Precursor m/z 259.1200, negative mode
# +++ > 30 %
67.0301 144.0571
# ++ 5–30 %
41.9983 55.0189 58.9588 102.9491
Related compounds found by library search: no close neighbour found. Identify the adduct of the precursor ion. [M-H]-. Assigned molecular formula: C13H16N4O2. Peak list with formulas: 144.0571 C8H6N3-, 67.0301 C3H3N2-, 55.0189 C3H3O-, 41.9983 CNO-. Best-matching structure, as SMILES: COC(C)C(=O)NCc1ccnc(-n2ccnc2)c1. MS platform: Orbitrap ID-X. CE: NCE 60.
